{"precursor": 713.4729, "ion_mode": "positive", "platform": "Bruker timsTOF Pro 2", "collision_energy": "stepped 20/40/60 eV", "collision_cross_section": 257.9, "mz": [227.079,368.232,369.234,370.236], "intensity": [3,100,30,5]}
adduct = [2M+Na]+
neutral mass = 345.2416
formula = C20H31N3O2
fragments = 368.232 C20H31N3NaO2+
rdbe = 7
name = N-[4-(2-{[(2,4,4-trimethylcyclohexyl)carbamoyl]amino}ethyl)phenyl]acetamide
smiles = CC(=O)Nc1ccc(CCNC(=O)NC2CCC(C)(C)CC2C)cc1
